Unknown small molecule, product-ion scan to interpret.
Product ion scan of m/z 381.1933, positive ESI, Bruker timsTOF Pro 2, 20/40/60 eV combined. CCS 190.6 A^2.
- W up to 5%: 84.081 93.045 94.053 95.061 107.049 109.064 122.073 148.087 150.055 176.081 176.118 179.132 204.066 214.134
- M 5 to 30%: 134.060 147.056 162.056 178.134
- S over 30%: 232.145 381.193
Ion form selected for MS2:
[M+H]+
Formula:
C21H24N4O3
SMILES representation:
O=C(CCN1C(=O)COc2ccccc21)Nc1cnccc1N1CCCCC1
